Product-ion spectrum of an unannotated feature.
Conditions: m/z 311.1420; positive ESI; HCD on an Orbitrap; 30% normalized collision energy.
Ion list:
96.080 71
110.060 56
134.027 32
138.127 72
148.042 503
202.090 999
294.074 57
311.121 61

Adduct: [M+H]+
Neutral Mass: 310.1351
Fragments: 148.042 C5H10NO2S+; 110.060 C6H8NO+; 96.080 C6H10N+
Formula: C15H22N2O3S
Smiles: CN(Cc1ccccc1)C(=O)C1CCN(S(C)(=O)=O)CC1
